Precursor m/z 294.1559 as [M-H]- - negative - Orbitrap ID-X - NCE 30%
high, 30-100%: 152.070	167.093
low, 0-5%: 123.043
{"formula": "C13H21N5O3", "smiles": "COc1ncnc(N(C)C)c1NC(=O)NC1(C)CCOC1"}
